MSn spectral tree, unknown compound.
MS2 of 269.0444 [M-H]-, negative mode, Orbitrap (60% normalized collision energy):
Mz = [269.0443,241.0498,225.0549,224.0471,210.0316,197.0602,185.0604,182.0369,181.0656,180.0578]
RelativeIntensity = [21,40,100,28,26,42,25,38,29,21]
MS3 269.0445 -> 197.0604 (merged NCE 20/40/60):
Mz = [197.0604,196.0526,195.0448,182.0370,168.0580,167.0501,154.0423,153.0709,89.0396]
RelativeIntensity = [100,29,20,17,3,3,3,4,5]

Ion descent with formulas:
C15H9O5- -(C2O3)-> C13H9O2-
formula: C15H10O5
class: Benzenoids > Anthracenes > Anthraquinones
smiles: Cc1cc(O)c2c(c1)C(=O)c1cc(O)cc(O)c1C2=O
name: emodin
reported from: Senna alata, Cassia javanica and 126 more
